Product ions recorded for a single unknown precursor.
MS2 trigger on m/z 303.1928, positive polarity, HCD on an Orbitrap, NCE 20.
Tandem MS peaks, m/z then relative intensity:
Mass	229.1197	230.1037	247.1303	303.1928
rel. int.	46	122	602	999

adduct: [M+H]+
formula: C15H22N6O
smiles: Cc1nnc2c(N3CCC(C(=O)NC(C)(C)C)C3)nccn12
